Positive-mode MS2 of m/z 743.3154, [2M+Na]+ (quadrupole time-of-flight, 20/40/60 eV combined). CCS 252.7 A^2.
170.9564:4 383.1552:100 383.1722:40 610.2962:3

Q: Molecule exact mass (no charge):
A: 360.1620
Q: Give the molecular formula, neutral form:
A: C18H24N4O2S
